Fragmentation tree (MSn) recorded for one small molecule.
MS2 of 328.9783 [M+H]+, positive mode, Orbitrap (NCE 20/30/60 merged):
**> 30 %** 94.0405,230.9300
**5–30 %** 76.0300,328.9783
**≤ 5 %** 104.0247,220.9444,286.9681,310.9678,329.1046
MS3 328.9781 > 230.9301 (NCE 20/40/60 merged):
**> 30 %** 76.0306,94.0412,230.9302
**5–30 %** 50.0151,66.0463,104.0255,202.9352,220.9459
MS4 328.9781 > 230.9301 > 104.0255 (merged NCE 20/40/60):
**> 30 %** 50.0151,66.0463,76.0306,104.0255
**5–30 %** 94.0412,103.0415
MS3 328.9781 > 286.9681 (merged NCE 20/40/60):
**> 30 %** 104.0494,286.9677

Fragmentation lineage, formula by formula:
C11H10IN2O2+ -(C4H6N2O)-> C7H4IO+ -(I)-> C7H4O+
C11H10IN2O2+ -(C2H2O)-> C9H8IN2O+
Which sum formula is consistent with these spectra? C11H9IN2O2. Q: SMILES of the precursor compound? Cc1cc(NC(=O)c2ccccc2I)no1.
